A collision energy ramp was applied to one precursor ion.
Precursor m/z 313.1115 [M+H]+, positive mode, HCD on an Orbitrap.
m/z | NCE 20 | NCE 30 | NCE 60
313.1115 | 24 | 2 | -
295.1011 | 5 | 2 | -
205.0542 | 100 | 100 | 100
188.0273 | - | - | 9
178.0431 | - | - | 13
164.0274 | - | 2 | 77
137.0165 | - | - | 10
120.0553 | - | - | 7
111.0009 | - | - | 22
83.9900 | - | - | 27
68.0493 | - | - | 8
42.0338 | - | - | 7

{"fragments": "205.0542 C9H9N4S+; 111.0009 C4H3N2S+", "formula": "C16H16N4OS", "smiles": "COc1ccc(Sc2nccnc2-n2nc(C)cc2C)cc1"}
